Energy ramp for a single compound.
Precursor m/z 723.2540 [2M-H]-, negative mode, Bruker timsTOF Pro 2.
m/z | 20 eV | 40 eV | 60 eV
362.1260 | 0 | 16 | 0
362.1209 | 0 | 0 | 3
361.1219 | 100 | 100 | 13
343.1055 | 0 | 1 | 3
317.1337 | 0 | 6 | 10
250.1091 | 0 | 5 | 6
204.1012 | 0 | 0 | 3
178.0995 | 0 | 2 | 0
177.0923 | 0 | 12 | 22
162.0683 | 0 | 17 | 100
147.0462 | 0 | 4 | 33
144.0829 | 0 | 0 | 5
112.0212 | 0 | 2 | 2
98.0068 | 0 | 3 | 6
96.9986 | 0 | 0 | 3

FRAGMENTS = 177.0923 C11H13O2-, 147.0462 C9H7O2-
FORMULA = C18H22N2O4S
SMILES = COc1cc2c(cc1OC)C(CC(=O)O)N(Cc1cnc(C)s1)CC2
